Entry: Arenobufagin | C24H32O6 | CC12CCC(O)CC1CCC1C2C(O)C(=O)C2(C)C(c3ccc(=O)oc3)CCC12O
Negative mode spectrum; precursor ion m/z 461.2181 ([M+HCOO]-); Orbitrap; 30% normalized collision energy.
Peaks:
peak	m/z	height	annotation
1	44.998	867
2	277.142	46	C16H21O4-
3	353.210	75	C23H29O3-
4	371.221	89	C23H31O4-
5	397.200	150	C24H29O5-
6	415.211	1000	C24H31O6-
